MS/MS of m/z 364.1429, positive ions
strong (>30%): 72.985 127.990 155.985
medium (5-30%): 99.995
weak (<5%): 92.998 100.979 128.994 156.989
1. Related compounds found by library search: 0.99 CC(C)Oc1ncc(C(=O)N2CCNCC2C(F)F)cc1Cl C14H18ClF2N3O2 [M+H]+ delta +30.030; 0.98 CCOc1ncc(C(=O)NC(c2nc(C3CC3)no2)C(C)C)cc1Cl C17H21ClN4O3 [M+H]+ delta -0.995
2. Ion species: [M+H]+
3. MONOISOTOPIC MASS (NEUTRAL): 363.1350
4. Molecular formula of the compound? C18H22ClN3O3
5. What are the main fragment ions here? 155.985 C6H3ClNO2+; 127.990 C5H3ClNO+; 99.995 C4H3ClN+
6. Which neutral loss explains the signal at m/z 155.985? C12H20N2O
7. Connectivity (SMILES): CCc1onc(C)c1NC(=O)c1cnc(OC2CCCCC2)c(Cl)c1
8. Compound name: 5-chloro-6-(cyclohexyloxy)-N-(5-ethyl-3-methyl-1,2-oxazol-4-yl)pyridine-3-carboxamide
9. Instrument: Bruker timsTOF Pro 2
10. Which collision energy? 60 eV
11. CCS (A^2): 201.2
